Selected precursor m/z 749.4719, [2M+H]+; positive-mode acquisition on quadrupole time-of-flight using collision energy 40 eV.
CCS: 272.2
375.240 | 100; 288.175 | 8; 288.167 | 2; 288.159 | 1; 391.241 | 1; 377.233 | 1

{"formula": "C20H30N4O3", "groups": "amide; tertiary amine; benzene ring; piperazine; morpholine", "name": "4-[(4-methylpiperazin-1-yl)methyl]-N-[3-(morpholin-4-yl)-3-oxopropyl]benzamide", "smiles": "CN1CCN(Cc2ccc(C(=O)NCCC(=O)N3CCOCC3)cc2)CC1"}
